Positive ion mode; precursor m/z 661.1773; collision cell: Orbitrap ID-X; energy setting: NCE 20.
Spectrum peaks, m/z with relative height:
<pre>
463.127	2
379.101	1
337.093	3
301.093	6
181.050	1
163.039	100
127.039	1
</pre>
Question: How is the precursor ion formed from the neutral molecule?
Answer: [M+H]+
Question: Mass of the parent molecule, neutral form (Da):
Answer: 660.1690
Question: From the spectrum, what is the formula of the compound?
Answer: C31H32O16
Question: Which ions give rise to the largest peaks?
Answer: 301.093 C13H17O8+; 163.039 C9H7O3+
Question: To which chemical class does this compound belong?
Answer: Carboxylic acids and derivatives / Pentacarboxylic acids and derivatives
Question: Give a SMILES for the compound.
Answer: c1(O)cc(C=CC(=O)OC2CC(O)(C(=O)O)CC(OC(=O)C=Cc3ccc(O)c(O)c3)C2OC(=O)CC(C)(O)CC(=O)O)ccc1O
